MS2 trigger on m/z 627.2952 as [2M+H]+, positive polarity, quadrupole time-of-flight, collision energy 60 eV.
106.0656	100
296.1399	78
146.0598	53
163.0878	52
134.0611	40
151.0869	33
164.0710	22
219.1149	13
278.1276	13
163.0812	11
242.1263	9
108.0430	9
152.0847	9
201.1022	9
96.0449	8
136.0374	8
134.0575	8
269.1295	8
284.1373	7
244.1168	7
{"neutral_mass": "313.1426", "formula": "C17H19N3O3", "precursor_ion": "C34H39N6O6+", "smiles": "C(=O)(NC1CCOC1c1ccc(=O)[nH]c1)c1cc(C)c(C)cn1"}
